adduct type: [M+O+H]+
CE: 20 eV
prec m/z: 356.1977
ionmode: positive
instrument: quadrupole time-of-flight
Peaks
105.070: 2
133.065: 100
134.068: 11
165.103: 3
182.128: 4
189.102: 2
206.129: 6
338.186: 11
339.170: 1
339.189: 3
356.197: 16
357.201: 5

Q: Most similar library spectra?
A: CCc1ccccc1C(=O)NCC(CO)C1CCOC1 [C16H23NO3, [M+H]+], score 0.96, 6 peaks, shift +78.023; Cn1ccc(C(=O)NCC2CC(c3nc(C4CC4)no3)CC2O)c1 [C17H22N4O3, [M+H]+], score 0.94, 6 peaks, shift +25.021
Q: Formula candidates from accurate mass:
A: C15H28F3N3S (-0.3 ppm), C20H25N3O2 (+2.5 ppm), C12H29N5O4S (+4.4 ppm), C15H26ClN7 (+5.0 ppm), C15H25F4N3O (+6.3 ppm); 29 CHNOPSFCl formulas within 10 ppm
Q: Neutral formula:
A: C20H25N3O2
Q: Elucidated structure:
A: C1(C(=O)NCc2cnn(CC3CCC3)c2)CCc2cccc(OC)c21
